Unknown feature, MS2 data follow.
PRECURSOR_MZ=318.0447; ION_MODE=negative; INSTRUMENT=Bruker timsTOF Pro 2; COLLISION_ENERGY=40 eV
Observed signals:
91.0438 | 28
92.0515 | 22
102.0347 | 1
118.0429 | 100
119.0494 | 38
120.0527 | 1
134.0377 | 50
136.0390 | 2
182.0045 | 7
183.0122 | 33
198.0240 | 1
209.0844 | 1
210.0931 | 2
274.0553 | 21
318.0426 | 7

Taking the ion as [M-H]-, the neutral mass is 318.0447 + 1.0073 = 319.0520 Da.
There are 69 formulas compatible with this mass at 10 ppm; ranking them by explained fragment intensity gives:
C15H13NO5S +1.7 ppm, 100%
C12H14FNO6S -1.9 ppm, 100%
C13H15F2NO2S2 +2.3 ppm, 100%
C16H15ClNO2P -2.9 ppm, 100%
C9H14N5O4PS +4.9 ppm, 100%
Parsimony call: C15H13NO5S (+1.7 ppm, RDBE 10) beats C12H14FNO6S, which covers the fragments equally but needs more heteroatom kinds.
With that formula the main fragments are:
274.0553 C14H12NO3S-, loss of carbon dioxide (CO2)
183.0122 C8H7O3S-, loss of C7H5NO2
182.0045 C8H6O3S-, loss of C7H6NO2
118.0429 C8H6O-, loss of C7H6NO4S
92.0515 C6H6N-, loss of C9H6O5S
91.0438 C6H5N-, loss of C9H7O5S
Observed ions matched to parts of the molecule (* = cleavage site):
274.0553 *c1cccc(NS(=O)(=O)c2ccc3c(c2)CCO3)c1
183.0122 *S(=O)(=O)c1ccc2c(c1)CCO2
182.0045 *S(=O)(=O)c1ccc2c(c1)CCO2
118.0429 *c1ccc2c(c1)CCO2
The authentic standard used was 3-(2,3-dihydro-1-benzofuran-5-sulfonamido)benzoic acid, C15H13NO5S, SMILES O=C(O)c1cccc(NS(=O)(=O)c2ccc3c(c2)CCO3)c1.
